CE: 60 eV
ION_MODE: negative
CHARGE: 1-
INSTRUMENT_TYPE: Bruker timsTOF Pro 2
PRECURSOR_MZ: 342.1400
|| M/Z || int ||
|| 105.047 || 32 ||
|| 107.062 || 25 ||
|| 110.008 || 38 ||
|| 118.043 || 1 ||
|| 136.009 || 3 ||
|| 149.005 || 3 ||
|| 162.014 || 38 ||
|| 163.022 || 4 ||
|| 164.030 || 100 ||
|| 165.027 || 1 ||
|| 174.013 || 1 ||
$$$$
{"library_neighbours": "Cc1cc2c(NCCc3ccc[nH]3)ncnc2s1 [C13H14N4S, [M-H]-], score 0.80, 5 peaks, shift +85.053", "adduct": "[M-H]-", "candidate_formulas": "C17H27ClNO2P (+1.4 ppm), C17H21N5OS (+1.7 ppm), C11H24Cl2FN7 (+5.4 ppm); 48 CHNOPSFCl formulas within 10 ppm", "formula": "C17H21N5OS", "fragments": "164.030 C7H6N3S-; 162.014 C7H4N3S-; 105.047 C6H5N2-", "rdbe": "10", "groups": "thiophene, pyrazole, pyrimidine", "name": "N-{[(2R,3S)-2-(1-ethyl-1H-pyrazol-5-yl)oxolan-3-yl]methyl}-6-methylthieno[2,3-d]pyrimidin-4-amine", "smiles": "CCn1nccc1C1OCCC1CNc1ncnc2sc(C)cc12"}
